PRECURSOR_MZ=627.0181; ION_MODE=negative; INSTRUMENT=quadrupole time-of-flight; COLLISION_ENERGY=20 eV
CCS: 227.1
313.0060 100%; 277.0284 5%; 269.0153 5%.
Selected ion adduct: [2M-H]-. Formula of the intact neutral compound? C12H11ClN2O4S. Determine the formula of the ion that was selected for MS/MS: C24H21Cl2N4O8S2-.
